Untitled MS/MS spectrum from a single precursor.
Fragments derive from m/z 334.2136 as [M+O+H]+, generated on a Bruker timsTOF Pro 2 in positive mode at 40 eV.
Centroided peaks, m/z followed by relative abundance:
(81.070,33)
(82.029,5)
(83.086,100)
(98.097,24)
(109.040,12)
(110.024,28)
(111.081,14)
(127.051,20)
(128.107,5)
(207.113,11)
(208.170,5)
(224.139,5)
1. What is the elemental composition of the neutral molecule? C18H27N3O2
2. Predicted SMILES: CC1CCC(O)(CN2CCN(C(=O)c3ccncc3)CC2)CC1
